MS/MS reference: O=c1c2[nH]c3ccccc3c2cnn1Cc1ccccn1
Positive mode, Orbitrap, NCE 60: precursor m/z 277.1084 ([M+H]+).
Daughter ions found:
65.038=55
80.049=7 [C5H6N+]
92.049=40 [C6H6N+]
93.057=9 [C6H7N+]
107.060=42
110.060=100
116.049=35
134.060=10
142.052=7
143.060=61
171.055=37
232.088=5
